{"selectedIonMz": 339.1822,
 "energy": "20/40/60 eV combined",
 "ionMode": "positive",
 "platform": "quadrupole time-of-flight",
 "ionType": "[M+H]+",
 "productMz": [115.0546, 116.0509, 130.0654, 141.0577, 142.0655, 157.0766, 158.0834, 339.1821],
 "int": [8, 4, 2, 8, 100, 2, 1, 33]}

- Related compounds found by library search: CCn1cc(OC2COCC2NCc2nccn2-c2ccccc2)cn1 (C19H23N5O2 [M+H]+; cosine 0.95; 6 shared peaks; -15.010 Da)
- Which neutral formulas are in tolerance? C12H22N10S (-0.1 ppm), C19H22N4O2 (+1.9 ppm), C12H19FN10O (+6.5 ppm), C15H18N10 (+9.9 ppm); 39 CHNOPSFCl formulas within 10 ppm
- Elemental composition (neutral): C19H22N4O2
- Parent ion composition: C19H23N4O2+
- Can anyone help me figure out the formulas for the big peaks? 142.0655 C10H8N+, 141.0577 C10H7N+
- Substance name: (3S,4S)-4-[(1-ethyl-1H-pyrazol-4-yl)oxy]-N-[(quinolin-8-yl)methyl]oxolan-3-amine
- Top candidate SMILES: CCn1cc(OC2COCC2NCc2cccc3cccnc23)cn1
